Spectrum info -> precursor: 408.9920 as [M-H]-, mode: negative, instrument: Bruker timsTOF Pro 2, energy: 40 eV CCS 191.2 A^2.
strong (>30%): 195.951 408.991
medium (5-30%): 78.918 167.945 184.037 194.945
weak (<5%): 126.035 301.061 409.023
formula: C16H10BrF3N4O
fragments: 195.951 C6H3BrN3-; 184.037 C9H5F3N-; 78.918 Br-
smiles: O=C(c1cc(Br)cc2nn[nH]c12)N1CCc2c1cccc2C(F)(F)F
name: 5-bromo-7-[4-(trifluoromethyl)-2,3-dihydro-1H-indole-1-carbonyl]-1H-1,2,3-benzotriazole
